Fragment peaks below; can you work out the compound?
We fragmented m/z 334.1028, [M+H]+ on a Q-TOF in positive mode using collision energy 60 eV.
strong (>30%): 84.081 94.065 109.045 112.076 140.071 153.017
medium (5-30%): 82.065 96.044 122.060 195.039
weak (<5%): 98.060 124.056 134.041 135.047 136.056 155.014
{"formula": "C16H16FN3O2S", "smiles": "CN1CCC(C(=O)Nc2ncc(-c3cccc(F)c3)s2)CC1=O"}
